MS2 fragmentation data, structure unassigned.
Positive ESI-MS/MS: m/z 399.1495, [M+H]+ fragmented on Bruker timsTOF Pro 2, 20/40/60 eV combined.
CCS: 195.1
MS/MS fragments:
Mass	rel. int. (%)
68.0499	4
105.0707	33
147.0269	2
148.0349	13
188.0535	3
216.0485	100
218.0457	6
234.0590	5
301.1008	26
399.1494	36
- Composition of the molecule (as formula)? C20H22N4O3S
- What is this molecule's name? (3R,5R)-5-(5-ethyl-1,3,4-oxadiazol-2-yl)-1-{2-[(4-methylphenyl)methyl]-1,3-thiazole-4-carbonyl}pyrrolidin-3-ol
- Structure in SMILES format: CCc1nnc(C2CC(O)CN2C(=O)c2csc(Cc3ccc(C)cc3)n2)o1
